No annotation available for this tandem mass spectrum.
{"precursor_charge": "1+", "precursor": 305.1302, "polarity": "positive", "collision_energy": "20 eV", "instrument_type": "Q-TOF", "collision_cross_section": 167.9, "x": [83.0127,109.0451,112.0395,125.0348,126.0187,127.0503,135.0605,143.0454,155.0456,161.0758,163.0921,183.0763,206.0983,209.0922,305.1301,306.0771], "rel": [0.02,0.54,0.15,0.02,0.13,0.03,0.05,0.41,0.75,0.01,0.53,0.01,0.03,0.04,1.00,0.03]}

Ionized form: [M+H]+
Molecular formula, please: C16H17FN2O3
Putative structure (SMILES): O=C(c1cc(CO)on1)N1CCCC1Cc1ccc(F)cc1
